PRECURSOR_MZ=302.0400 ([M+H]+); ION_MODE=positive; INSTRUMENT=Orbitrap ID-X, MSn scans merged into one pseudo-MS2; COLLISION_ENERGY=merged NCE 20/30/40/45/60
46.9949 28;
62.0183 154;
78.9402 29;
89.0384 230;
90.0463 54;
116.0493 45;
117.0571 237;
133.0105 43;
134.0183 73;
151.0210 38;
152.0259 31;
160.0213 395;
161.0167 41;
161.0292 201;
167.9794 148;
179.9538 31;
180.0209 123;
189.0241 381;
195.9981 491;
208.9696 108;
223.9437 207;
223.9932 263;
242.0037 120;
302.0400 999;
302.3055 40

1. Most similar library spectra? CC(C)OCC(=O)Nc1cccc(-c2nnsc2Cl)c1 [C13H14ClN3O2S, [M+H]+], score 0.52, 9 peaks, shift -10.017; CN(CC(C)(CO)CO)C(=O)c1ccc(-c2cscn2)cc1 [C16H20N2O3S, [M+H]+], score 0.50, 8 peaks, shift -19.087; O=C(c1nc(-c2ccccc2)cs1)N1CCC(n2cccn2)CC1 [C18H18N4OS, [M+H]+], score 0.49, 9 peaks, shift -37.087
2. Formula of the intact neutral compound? C16H12ClNOS
3. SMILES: Cn1c(=O)c(Sc2ccccc2)c(Cl)c2ccccc21
